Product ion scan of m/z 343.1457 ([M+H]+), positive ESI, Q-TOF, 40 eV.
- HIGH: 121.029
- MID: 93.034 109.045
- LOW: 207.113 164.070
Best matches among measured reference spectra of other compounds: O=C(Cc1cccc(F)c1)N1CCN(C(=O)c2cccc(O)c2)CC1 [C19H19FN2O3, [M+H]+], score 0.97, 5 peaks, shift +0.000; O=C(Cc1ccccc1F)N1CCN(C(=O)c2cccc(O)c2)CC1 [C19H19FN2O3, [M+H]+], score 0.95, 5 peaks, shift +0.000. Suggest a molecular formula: C19H19FN2O3. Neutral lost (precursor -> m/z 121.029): C12H15FN2O. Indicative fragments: 109.045 = fluorobenzyl. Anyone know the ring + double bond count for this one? 11. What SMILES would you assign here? Fc1ccc(CC(=O)N2CCN(C(=O)c3cccc(O)c3)CC2)cc1.
